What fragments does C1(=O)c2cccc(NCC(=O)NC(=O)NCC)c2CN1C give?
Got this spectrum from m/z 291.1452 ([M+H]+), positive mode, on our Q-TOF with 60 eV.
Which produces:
175.087 18 C10H11N2O+
162.079 70 C9H10N2O+
161.072 100 C9H9N2O+
146.061 20 C9H8NO+
144.046 20 C9H6NO+
134.061 11 C8H8NO+
133.077 17 C8H9N2+
132.069 6 C8H8N2+
119.061 30 C7H7N2+
118.066 53 C8H8N+
117.058 22 C8H7N+
116.050 52 C8H6N+
106.066 23 C7H8N+
105.057 6 C7H7N+
91.055 42 C7H7+
CCS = 173.5
